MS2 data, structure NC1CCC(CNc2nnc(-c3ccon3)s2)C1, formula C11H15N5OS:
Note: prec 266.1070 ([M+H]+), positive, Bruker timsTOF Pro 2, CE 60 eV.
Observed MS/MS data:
STRONG (above 30% of base peak): [79.0554 [C6H7+] 81.0704 [C6H9+] 77.0395 [C6H5+] 151.9925 [C5H2N3OS+]]
MEDIUM (5-30%): [98.0969 [C6H12N+] 96.9856 [C3HN2S+] 71.9910 94.0166]
